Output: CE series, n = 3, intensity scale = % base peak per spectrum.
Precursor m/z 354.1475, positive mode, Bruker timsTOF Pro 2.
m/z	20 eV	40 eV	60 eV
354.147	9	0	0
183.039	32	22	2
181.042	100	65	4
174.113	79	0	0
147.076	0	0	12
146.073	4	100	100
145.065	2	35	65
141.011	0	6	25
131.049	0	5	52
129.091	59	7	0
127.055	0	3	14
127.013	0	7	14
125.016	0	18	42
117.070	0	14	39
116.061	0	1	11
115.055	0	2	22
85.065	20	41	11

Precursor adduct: [M+H]+. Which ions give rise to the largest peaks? 181.042 C10H10ClO+, 174.113 C8H16NO3+, 145.065 C10H9O+, 141.011 C7H6ClO+, 131.049 C9H7O+, 129.091 C7H13O2+, 127.055 C10H7+, 125.016 C7H6Cl+. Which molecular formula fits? C18H24ClNO4. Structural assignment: CC(OCC1CCCO1)C(=O)NC1CCCOc2c(Cl)cccc21.
